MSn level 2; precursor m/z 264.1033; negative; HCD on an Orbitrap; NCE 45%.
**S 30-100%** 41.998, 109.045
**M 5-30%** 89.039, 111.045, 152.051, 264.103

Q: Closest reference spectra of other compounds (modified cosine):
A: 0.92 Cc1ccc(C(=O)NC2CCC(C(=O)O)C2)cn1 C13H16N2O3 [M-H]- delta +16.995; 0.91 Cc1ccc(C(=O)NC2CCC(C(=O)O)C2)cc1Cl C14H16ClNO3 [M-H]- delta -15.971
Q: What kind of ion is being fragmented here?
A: [M-H]-
Q: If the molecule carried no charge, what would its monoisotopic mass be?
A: 265.1114
Q: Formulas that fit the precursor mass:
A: C8H17FN5O2P (+0.7 ppm), C17H15NO2 (+1.1 ppm), C14H16FNO3 (-3.2 ppm), C9H19N3O4S (+3.6 ppm); 11 CHNOPSFCl formulas within 5 ppm
Q: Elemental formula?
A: C14H16FNO3
Q: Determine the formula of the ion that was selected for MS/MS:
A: C14H15FNO3-
Q: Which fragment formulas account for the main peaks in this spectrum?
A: 111.045 C6H7O2-; 109.045 C7H6F-; 41.998 CNO-
Q: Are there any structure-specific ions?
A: 41.998 = cyanate
Q: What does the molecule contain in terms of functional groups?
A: carboxylic acid, amide, benzene ring, aryl fluoride
Q: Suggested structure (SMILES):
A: Cc1ccc(F)cc1C(=O)NC1CCC(C(=O)O)C1
